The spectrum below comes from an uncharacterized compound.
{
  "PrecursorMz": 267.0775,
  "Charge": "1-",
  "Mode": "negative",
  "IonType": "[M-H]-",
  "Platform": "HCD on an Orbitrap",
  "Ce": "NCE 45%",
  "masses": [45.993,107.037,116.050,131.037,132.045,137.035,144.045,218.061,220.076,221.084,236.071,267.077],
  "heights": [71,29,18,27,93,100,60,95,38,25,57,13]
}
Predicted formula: C15H12N2O3. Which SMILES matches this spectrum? O=C(C=CNc1cccc([N+](=O)[O-])c1)c1ccccc1.
